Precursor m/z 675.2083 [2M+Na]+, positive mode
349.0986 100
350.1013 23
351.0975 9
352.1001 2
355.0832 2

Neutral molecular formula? C18H18N2O2S. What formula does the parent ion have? C36H36N4NaO4S2+. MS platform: Bruker timsTOF Pro 2. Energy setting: 20/40/60 eV combined. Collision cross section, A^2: 243.7.
